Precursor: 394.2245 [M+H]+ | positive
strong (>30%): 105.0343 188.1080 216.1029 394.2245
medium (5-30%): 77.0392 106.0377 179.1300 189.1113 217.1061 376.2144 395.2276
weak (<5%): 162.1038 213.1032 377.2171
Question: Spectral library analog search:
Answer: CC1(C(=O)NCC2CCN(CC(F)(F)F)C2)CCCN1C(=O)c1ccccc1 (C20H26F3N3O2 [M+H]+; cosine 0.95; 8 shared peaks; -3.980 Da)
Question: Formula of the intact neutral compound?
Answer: C22H27N5O2
Question: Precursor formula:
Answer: C22H28N5O2+
Question: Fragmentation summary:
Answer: 376.2144 C22H26N5O+; 216.1029 C13H14NO2+; 188.1080 C12H14NO+; 179.1300 C9H15N4+; 162.1038 C9H12N3+; 105.0343 C7H5O+; 77.0392 C6H5+
Question: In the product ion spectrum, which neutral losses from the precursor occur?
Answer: H2O (water) to 376.2144
Question: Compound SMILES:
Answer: C1CC1n1c(CNC(=O)C2CCCCN2C(=O)c2ccccc2)nnc1C1CC1
Question: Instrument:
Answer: Bruker timsTOF Pro 2
Question: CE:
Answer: 20/40/60 eV combined
Question: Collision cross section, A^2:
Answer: 197.7
